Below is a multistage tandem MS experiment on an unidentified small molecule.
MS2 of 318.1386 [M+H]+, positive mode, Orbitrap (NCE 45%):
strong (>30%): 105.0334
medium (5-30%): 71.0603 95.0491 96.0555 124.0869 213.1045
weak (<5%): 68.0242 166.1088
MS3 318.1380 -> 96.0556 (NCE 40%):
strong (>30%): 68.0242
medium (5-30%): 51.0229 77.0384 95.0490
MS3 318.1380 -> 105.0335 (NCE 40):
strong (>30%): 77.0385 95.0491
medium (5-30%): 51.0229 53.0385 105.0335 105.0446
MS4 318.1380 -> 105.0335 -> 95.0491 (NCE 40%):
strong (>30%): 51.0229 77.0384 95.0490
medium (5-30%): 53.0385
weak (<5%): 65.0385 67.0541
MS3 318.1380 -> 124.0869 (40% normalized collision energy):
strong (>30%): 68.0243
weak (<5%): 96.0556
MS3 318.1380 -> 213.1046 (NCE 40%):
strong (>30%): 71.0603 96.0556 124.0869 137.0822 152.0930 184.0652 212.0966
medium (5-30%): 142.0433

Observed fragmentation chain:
C15H20N5OS+ -(C8H15N5S)-> C7H5O+
Which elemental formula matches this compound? C15H19N5OS
Enter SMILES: CCNc1nc(NCC)nc(SCC(=O)c2ccccc2)n1
